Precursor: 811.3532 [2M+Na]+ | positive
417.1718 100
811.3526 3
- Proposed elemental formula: C19H24F2N4O3
- MS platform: Bruker timsTOF Pro 2
- Collision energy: 20 eV
- Collision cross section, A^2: 269.2
